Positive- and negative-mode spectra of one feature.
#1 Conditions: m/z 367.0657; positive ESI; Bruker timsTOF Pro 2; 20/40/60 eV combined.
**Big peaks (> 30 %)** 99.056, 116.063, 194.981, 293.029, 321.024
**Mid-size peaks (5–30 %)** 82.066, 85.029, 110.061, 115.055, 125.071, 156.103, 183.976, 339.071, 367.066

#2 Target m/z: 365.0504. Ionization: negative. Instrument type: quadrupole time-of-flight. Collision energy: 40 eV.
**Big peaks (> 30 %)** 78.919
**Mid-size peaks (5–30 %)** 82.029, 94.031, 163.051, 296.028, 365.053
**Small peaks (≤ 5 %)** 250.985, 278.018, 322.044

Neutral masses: 366.0584 from 367.0657 as [M+H]+; 366.0577 from 365.0504 as [M-H]-.
formula: C16H19BrN2O3
fragments: from the [M-H]- precursor, 296.028 C13H15BrNO2-, 163.051 C8H7N2O2-, 94.031 C5H4NO-, 82.029 C4H4NO-, 78.919 Br-
smiles: CCOC1CC1C(=O)N1CCNC(=O)C1c1ccc(Br)cc1
